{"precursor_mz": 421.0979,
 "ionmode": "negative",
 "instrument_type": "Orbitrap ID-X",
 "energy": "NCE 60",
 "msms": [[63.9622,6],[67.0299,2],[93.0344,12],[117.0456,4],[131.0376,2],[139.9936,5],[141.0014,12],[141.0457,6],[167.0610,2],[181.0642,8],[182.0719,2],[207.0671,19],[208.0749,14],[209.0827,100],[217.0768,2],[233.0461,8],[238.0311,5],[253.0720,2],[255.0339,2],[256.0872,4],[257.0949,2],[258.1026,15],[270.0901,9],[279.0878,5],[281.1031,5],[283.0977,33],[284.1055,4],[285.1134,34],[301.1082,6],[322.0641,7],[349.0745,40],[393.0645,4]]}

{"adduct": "[M-H]-", "neutral_mass": "422.1049", "fragments": "209.0827 C12H9N4-, 207.0671 C12H7N4-, 141.0014 C6H5O2S-", "formula": "C21H18N4O4S", "rdbe": "15", "groups": "ester; sulfonamide; benzene ring; pyridine; imidazole", "smiles": "CCOC(=O)c1cnc2ccc(-c3cncc(NS(=O)(=O)c4ccccc4)c3)cn12"}
